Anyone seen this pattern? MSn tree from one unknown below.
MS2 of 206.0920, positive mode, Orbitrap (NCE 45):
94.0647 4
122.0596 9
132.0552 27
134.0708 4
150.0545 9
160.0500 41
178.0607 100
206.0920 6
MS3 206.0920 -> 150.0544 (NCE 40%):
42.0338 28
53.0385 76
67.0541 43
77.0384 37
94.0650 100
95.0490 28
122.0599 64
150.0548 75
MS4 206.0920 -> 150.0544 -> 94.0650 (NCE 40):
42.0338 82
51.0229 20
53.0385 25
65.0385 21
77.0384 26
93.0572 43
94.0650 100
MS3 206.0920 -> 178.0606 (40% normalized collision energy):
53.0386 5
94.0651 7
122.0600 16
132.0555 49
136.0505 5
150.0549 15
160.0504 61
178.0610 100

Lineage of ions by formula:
C10H12N3O2+ -(C2H4N2)-> C8H8NO2+ -(C2O2)-> C6H8N+
C10H12N3O2+ -(C2H4)-> C8H8N3O2+
ADDUCT: [M+H]+
FORMULA: C10H11N3O2
SMILES: CCn1ncc2cc(C(=O)O)c(C)nc21
